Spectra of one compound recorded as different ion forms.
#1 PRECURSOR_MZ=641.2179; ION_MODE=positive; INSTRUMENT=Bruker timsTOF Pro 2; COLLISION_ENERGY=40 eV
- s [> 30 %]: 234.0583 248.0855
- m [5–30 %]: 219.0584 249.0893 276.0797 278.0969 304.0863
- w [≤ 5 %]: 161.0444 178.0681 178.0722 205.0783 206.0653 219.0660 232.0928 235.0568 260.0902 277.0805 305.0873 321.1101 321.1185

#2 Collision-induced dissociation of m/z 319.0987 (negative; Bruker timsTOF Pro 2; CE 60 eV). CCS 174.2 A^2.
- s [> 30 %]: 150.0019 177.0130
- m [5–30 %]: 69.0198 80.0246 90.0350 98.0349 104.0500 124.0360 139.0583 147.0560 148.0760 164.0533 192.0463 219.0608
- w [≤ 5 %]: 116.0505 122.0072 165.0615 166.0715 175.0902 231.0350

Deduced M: 320.1053 from 641.2179 as [2M+H]+, 320.1060 from 319.0987 as [M-H]-.
FORMULA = C13H16N6O2S
FRAGMENTS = from the [2M+H]+ precursor, 304.0863 C13H14N5O2S+, 234.0583 C12H12NO2S+
SMILES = N(C(=O)Cn1cnnn1)c1sc2c(c1C(N)=O)CCC(C)C2
NAME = 6-methyl-2-[2-(1H-1,2,3,4-tetrazol-1-yl)acetamido]-4,5,6,7-tetrahydro-1-benzothiophene-3-carboxamide
